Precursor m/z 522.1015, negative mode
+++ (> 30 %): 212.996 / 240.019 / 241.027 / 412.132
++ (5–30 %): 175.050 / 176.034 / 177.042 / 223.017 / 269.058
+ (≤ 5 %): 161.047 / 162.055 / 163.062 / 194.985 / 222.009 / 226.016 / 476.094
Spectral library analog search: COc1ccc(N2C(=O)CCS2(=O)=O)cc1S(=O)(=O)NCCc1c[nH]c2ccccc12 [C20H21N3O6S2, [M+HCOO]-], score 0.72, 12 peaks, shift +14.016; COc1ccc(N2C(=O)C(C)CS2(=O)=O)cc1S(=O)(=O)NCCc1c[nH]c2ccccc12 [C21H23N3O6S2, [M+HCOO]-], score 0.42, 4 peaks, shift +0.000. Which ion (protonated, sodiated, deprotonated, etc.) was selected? [M+HCOO]-. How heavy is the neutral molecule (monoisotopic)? 477.1028. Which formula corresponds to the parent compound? C21H23N3O6S2. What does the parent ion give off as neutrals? CH2O2 (formic acid from the adduct) to 476.094. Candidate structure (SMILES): CCOc1ccc(N2C(=O)CCS2(=O)=O)cc1S(=O)(=O)NCCc1c[nH]c2ccccc12. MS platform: Orbitrap ID-X. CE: merged NCE 15/20/60.
